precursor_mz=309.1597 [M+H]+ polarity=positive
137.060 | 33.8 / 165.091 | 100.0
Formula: C19H20N2O2
Fragments: 165.091 C10H13O2+, 137.060 C8H9O2+
Groups: methoxy; aniline nitrogen; benzene ring; pyridine
Smiles: CCOc1ccc(CNc2cccc3cccnc23)cc1OC
Instrument: Orbitrap ID-X
Collision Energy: NCE 20
